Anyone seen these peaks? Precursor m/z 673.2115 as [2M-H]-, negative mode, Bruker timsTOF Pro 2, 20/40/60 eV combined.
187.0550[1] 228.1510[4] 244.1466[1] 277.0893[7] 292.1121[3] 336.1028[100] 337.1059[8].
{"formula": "C15H19N3O4S", "smiles": "CC(C)c1nc(S(=O)(=O)NCc2ccc(C(=O)O)cc2)cn1C"}
